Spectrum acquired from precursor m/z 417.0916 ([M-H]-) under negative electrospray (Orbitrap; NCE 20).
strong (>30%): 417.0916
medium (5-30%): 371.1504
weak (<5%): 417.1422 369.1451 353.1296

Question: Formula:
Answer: C18H21F3N2O2S2
Question: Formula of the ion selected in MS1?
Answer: C18H20F3N2O2S2-
Question: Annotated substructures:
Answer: tertiary amine, sulfonamide, benzene ring, piperidine, thiophene, trifluoromethyl
Question: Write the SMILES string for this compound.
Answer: S(=O)(=O)(NCCN1CCC(c2cccs2)CC1)c1ccc(C(F)(F)F)cc1
